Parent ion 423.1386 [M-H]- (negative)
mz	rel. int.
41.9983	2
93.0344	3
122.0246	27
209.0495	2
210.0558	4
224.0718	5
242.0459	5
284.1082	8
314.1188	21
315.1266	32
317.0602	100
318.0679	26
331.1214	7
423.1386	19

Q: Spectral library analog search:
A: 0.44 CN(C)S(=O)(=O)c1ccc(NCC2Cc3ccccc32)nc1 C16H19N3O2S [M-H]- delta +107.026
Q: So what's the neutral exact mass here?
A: 424.1457
Q: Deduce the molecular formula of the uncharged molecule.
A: C23H24N2O4S
Q: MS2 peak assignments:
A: 318.0679 C15H14N2O4S-, 317.0602 C15H13N2O4S-, 315.1266 C21H17NO2-, 314.1188 C21H16NO2-, 224.0718 C14H10NO2-, 210.0558 C13H8NO2-, 93.0344 C6H5O-
Q: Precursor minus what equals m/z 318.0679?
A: C8H9
Q: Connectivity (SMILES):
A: c1cc(C(=O)Nc2ccc(S(=O)(=O)N(C)C)cc2)ccc1OCCc1ccccc1
Q: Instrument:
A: Orbitrap ID-X
Q: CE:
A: NCE 45%
